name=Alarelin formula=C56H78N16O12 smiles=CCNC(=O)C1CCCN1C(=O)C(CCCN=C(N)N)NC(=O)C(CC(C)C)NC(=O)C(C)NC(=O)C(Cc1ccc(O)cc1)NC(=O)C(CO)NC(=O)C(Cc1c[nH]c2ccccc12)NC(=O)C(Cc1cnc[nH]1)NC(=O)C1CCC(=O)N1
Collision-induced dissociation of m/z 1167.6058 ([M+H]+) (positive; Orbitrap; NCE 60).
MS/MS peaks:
mass=110.0714;height=0.83 C5H8N3+ / mass=176.0818;height=0.88 / mass=221.1033;height=1.00 C10H13N4O2+
